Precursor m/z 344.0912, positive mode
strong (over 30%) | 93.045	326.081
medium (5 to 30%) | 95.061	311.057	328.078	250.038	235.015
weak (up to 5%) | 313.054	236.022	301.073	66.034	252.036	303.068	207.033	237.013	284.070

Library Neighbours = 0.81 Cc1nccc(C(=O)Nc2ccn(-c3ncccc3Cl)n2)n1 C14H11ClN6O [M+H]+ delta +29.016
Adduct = [M+H]+
Candidate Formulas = C10H19Cl2F4N3O (-0.6 ppm), C16H14ClN5O2 (+0.9 ppm), C10H15F2N3O8 (+3.5 ppm), C14H18FN3O2S2 (+4.3 ppm), C9H18F5N3OS2 (+8.1 ppm); 86 CHNOPSFCl formulas within 10 ppm
Formula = C16H14ClN5O2
Rdbe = 12
Smiles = COc1ccc(Cl)cc1-c1cc(NC(=O)c2ccnc(C)n2)[nH]n1
Name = N-[3-(5-chloro-2-methoxyphenyl)-1H-pyrazol-5-yl]-2-methylpyrimidine-4-carboxamide
Instrument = Bruker timsTOF Pro 2
Collision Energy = 40 eV
Ccs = 183.2
